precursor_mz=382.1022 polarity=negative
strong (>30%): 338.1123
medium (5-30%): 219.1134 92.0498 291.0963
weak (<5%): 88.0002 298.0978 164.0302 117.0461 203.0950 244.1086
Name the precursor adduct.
[M-H]-
Mass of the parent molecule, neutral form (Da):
383.1093
Which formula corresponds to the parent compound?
C17H16F3N3O4
Observed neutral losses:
CO2 (carbon dioxide) to 338.1123
Proposed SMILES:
O=C(NC1CCOCC1)c1ccc(-n2ncc(C(=O)O)c2C(F)(F)F)cc1
Instrument:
Bruker timsTOF Pro 2
Energy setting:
20/40/60 eV combined
CCS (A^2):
211.8
